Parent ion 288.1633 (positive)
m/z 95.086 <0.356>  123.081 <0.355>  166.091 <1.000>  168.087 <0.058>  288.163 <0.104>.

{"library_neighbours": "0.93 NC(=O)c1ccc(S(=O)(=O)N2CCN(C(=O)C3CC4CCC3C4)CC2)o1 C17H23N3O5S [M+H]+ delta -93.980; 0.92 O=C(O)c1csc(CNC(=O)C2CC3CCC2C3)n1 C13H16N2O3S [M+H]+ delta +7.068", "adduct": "[M+H]+", "neutral_mass": "287.1555", "formula": "C14H25NO3S", "precursor_ion": "C14H26NO3S+", "fragments": "166.091 C6H16NO2S+, 123.081 C8H11O+, 95.086 C7H11+", "smiles": "CCS(=O)(=O)CC(C)N(C)C(=O)C1CC2CCC1C2", "name": "N-[1-(ethanesulfonyl)propan-2-yl]-N-methylbicyclo[2.2.1]heptane-2-carboxamide", "instrument": "Bruker timsTOF Pro 2", "collision_energy": "20 eV", "ccs": "162.9"}
